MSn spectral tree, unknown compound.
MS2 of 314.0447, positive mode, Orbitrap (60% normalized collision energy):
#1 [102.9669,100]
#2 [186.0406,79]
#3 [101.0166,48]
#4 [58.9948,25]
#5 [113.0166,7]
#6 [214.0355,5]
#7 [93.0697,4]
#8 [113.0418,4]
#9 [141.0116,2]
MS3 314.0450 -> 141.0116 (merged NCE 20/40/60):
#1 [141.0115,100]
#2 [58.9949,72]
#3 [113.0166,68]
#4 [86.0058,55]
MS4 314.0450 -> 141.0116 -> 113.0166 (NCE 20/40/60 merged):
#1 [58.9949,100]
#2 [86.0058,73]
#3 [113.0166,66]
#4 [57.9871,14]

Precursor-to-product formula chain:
C12H16N3OS3+ -(C7H11NS2)-> C5H5N2OS+ -(CO)-> C4H5N2S+
1. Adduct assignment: [M+H]+
2. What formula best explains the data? C12H15N3OS3
3. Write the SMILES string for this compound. CC(C)(C)c1csc(SCC(=O)Nc2nccs2)n1
